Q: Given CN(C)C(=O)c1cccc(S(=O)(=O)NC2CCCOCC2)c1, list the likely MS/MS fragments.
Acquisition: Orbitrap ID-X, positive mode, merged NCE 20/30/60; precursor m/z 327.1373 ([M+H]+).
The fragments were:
strong (>30%): 81.070 [C6H9+] 99.080 [C6H11O+] 229.064 [C9H13N2O3S+]
medium (5-30%): 55.054 [C4H7+] 57.033 [C3H5O+] 79.054 [C6H7+] 120.080 [C8H10N+] 148.075 [C9H10NO+] 230.048 327.137 [C15H23N2O4S+]
weak (<5%): 42.034 [C2H4N+] 43.018 [C2H3O+] 53.038 [C4H5+] 69.070 [C5H9+] 72.044 [C3H6NO+] 91.054 111.044 184.006 [C7H6NO3S+]
